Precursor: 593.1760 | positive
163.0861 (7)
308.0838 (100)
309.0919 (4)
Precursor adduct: [2M+Na]+
Monoisotopic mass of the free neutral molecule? 285.0936
Formula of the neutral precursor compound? C15H15N3OS
Can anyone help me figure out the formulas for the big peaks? 308.0838 C15H15N3NaOS+
Substructures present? benzene ring; thiazole
Structure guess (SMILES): CC(C)c1csc(Cn2ncc3ccccc3c2=O)n1
Which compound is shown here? 2-{[4-(propan-2-yl)-1,3-thiazol-2-yl]methyl}-1,2-dihydrophthalazin-1-one
MS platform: Bruker timsTOF Pro 2
Collision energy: 40 eV
CCS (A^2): 230.1
